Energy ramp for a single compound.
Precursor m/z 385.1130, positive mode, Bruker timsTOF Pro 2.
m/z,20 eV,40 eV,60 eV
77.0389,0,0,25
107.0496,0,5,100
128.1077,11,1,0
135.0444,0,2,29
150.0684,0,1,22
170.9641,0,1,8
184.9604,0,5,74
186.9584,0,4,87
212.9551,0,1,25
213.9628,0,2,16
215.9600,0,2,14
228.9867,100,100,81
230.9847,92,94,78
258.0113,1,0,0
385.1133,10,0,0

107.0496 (C7H7O+) becomes the base peak at high energy, while 228.9867 (C9H10BrO2+) holds that role at low energy.
{"adduct": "[M+H]+", "fragments": "228.9867 C9H10BrO2+, 213.9628 C8H7BrO2+, 212.9551 C8H6BrO2+, 184.9604 C7H6BrO+, 150.0684 C9H10O2+, 135.0444 C8H7O2+, 128.1077 C7H14NO+, 107.0496 C7H7O+", "formula": "C17H25BrN2O3", "smiles": "COc1cc(Br)c(CNCC2CN(C3CC3)CCO2)cc1OC"}
